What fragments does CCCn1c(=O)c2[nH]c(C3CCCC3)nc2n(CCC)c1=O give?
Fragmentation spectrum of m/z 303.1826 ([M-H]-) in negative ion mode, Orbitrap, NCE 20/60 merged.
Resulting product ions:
303.1814 100
261.1340 7
260.1263 10
245.1027 17
232.0950 2
219.0873 8
218.1284 9
203.0925 3
203.0687 2
194.0921 2
177.0895 14
176.0817 8
147.0792 2
